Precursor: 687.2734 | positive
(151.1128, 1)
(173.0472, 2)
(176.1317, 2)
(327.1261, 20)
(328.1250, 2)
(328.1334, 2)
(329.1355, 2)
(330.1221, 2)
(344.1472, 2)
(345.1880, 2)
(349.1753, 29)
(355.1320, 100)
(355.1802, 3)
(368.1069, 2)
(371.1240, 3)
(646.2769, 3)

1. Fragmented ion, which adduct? [2M+Na]+
2. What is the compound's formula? C15H20N6OS
3. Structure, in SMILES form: CC(C)=CC1C(C(=O)NCc2nc(-c3nn[nH]n3)cs2)C1(C)C
4. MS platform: Bruker timsTOF Pro 2
5. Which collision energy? 40 eV
6. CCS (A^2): 253.2
